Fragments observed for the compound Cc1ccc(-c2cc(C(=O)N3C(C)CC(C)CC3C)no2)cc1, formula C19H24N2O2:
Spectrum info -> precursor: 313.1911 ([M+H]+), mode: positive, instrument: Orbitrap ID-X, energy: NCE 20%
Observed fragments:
69.0697:56[C5H9+] 70.0288:2[C3H4NO+] 111.1166:28[C8H15+] 112.0388:14 119.0490:7[C8H7O+] 132.0803:3[C9H10N+] 154.1224:11[C9H16NO+] 158.0959:7 174.1272:12 186.0910:3 203.0814:71[C11H11N2O2+] 229.0971:65[C13H13N2O2+] 243.1129:5[C14H15N2O2+] 255.1126:3[C15H15N2O2+] 295.1438:8 313.1911:100[C19H25N2O2+]
